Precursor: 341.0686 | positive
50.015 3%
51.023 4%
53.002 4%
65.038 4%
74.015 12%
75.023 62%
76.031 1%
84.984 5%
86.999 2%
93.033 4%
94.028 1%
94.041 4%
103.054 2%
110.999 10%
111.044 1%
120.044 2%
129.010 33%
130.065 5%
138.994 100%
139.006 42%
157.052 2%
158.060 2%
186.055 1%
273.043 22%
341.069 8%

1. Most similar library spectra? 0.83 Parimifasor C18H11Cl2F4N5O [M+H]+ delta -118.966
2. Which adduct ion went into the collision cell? [M+H]+
3. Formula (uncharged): C18H13ClN2O3
4. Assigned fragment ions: 273.043 C14H10ClN2O2+; 138.994 C7H4ClO+; 110.999 C6H4Cl+; 75.023 C6H3+; 74.015 C6H2+
5. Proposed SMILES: O=C(c1cccc(Cl)c1)N1N=C(c2ccco2)CC1c1ccco1
6. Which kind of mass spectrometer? Orbitrap ID-X, MSn scans merged into one pseudo-MS2
7. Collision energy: merged NCE 20/30/40/60
